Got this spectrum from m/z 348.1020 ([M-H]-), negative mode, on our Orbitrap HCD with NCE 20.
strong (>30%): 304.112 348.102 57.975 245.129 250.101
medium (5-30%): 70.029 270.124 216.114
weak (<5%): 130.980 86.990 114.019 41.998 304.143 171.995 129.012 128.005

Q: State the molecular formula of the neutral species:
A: C16H19N3O4S
Q: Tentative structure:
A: CCCCOc1ccc(C=NNC2=NC(=O)C(CC(=O)O)S2)cc1
